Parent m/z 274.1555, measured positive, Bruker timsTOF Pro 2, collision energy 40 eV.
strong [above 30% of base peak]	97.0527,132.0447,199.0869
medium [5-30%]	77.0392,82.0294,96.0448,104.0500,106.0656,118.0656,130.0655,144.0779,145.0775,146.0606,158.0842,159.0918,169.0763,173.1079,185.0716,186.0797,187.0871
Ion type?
[M+H]+
Molecule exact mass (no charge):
273.1477
Give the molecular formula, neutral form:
C15H19N3O2
Fragment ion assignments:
199.0869 C12H11N2O+; 185.0716 C11H9N2O+; 132.0447 C8H6NO+; 106.0656 C7H8N+; 97.0527 C5H7NO+
Compound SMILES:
CCNCc1cccc(NC(=O)Cc2cc(C)on2)c1
